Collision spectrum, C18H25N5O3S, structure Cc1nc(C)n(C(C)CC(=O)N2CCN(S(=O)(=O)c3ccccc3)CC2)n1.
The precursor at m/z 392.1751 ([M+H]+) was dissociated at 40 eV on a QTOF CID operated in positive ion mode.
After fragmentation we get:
strong (>30%): 98.072 [C4H8N3+] 227.086 253.065 [C11H13N2O3S+]
medium (5-30%): 69.034 [C4H5O+] 77.039 [C6H5+] 85.076 [C4H9N2+] 86.084 [C4H10N2+] 141.001 [C6H5O2S+] 166.098 [C8H12N3O+] 229.083 295.111 [C14H19N2O3S+]
weak (<5%): 111.056 [C5H7N2O+] 112.064 127.051
